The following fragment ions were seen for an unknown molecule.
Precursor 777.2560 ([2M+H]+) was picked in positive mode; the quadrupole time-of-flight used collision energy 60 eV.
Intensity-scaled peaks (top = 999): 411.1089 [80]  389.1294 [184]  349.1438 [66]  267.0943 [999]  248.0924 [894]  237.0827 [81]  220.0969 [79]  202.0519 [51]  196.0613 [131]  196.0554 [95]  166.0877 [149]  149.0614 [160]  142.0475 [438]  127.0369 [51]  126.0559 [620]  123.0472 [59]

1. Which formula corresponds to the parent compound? C20H18F2N2O4
2. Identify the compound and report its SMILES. O=C(C1CC(=O)N(c2c(F)cccc2F)C1)N1CCOc2cc(O)ccc2C1
3. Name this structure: 1-(2,6-difluorophenyl)-4-(8-hydroxy-2,3,4,5-tetrahydro-1,4-benzoxazepine-4-carbonyl)pyrrolidin-2-one
